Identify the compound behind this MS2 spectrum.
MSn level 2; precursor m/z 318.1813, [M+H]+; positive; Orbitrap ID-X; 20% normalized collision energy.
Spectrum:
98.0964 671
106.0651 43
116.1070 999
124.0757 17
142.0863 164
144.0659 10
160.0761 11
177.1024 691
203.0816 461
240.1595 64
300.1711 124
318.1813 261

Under [M+H]+, neutral M equals 318.1813 - 1.0073 = 317.1740 Da.
Searched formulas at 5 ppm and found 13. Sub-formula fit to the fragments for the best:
C8H25FN7O3P -0.1 ppm, 93%
C17H23N3O3 +0.3 ppm, 100%
C10H23N9OS -1.9 ppm, 78%
C11H24N7O2P +3.5 ppm, 80%
Fragment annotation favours C17H23N3O3, with a +0.3 ppm error and RDBE of 8.
Observed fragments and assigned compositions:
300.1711 C17H22N3O2+, loss of water (H2O)
203.0816 C11H11N2O2+, loss of C6H13NO
177.1024 C10H13N2O+, loss of C7H11NO2
142.0863 C7H12NO2+, loss of C10H12N2O
116.1070 C6H14NO+, loss of C11H10N2O2
106.0651 C7H8N+, loss of C10H16N2O3
98.0964 C6H12N+, loss of C11H12N2O3
This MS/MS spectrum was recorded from CC1(O)CCCN(C(=O)NC2CCN(c3ccccc3)C2=O)C1, which has the formula C17H23N3O3.
